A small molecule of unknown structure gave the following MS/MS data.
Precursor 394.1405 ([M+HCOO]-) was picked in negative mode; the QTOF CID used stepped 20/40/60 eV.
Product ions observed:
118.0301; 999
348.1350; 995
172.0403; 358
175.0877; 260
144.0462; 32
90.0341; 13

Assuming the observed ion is [M+HCOO]-, M is 394.1405 - 44.9982 = 349.1423 Da.
Formula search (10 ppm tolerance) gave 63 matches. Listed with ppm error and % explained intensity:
C18H21F2N3S -0.4 ppm, 100%
C20H19N3O3 -1.0 ppm, 100%
C15H20ClN7O +1.5 ppm, 100%
C14H20N7O2P +2.0 ppm, 100%
Parsimony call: C20H19N3O3 (-1.0 ppm, RDBE 13) beats C18H21F2N3S, which covers the fragments equally but needs more heteroatom kinds.
Product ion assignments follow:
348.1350 C20H18N3O3-, loss of formic acid from the adduct (CH2O2)
175.0877 C10H11N2O-, loss of C11H9NO4
172.0403 C10H6NO2-, loss of C11H14N2O3
144.0462 C9H6NO-, loss of C12H14N2O4
118.0301 C7H4NO-, loss of C14H16N2O4
Verdict: N1(C(=O)C(C)Oc2ccccc2C#N)CCCc2c(C(N)=O)cccc21 (formula C20H19N3O3).
